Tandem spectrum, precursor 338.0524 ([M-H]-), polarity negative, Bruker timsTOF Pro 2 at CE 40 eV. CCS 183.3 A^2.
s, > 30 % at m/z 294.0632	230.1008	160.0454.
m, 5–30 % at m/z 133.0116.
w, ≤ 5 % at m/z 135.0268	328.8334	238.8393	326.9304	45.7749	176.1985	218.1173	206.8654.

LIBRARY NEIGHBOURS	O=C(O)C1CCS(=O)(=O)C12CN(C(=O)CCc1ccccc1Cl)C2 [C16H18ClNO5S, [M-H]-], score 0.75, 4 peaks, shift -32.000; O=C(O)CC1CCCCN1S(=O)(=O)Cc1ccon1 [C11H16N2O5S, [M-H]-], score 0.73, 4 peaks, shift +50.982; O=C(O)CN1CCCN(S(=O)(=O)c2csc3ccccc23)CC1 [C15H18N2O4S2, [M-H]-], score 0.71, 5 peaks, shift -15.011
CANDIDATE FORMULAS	C15H17NO4S2 (-0.7 ppm), C7H10F5N5O5 (-1.6 ppm), C14H13NO9 (+1.9 ppm), C11H10F5N5S (+5.8 ppm), C10H21Cl2FNO4P (+8.1 ppm); 96 CHNOPSFCl formulas within 10 ppm
FORMULA	C15H17NO4S2
SMILES	O=C(O)CC1CCCCN1S(=O)(=O)c1csc2ccccc12
